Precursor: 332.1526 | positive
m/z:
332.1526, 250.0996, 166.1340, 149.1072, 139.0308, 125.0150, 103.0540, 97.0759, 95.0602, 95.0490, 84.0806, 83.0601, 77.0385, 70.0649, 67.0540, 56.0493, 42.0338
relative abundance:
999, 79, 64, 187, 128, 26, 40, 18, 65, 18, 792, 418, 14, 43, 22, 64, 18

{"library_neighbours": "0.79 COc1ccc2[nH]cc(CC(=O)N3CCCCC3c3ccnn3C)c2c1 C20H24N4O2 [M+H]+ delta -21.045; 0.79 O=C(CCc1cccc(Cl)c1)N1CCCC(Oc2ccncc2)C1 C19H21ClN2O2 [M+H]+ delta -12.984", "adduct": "[M+H]+", "neutral_mass": "331.1451", "formula": "C18H22ClN3O", "fragments": "250.0996 C14H17ClNO+; 149.1072 C9H13N2+; 139.0308 C8H8Cl+; 84.0806 C5H10N+; 83.0601 C4H7N2+", "groups": "amide, benzene ring, piperidine, pyrazole, aryl chloride", "smiles": "Cn1nccc1C1CCCCN1C(=O)CCc1cccc(Cl)c1", "instrument": "Orbitrap ID-X, MSn scans merged into one pseudo-MS2", "collision_energy": "NCE 20/40/45/60 merged"}
